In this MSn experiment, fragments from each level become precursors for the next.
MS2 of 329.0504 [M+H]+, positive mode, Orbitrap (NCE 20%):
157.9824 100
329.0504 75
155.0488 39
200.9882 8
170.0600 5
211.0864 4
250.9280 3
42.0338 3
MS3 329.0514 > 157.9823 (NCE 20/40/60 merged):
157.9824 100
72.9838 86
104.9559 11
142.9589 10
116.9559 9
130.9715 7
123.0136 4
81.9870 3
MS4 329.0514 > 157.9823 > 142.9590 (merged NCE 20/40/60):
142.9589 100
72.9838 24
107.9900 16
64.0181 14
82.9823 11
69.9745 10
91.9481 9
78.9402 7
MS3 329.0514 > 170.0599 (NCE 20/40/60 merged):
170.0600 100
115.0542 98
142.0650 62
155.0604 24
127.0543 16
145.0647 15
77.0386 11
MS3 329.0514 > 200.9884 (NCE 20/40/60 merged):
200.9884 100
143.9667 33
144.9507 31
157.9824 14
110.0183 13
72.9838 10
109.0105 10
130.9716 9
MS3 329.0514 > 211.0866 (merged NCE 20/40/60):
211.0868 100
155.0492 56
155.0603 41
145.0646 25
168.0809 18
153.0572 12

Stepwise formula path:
C17H14ClN2OS+ -(C11H9NO)-> C6H5ClNS+ -(CH3)-> C5H2ClNS+
C17H14ClN2OS+ -(C6H6ClNS)-> C11H8NO+
C17H14ClN2OS+ -(C10H8)-> C7H6ClN2OS+
C17H14ClN2OS+ -(C4H3ClS)-> C13H11N2O+
What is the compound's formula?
C17H13ClN2OS
Structure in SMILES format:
CC(=NNC(=O)c1cccc2ccccc12)c1ccc(Cl)s1
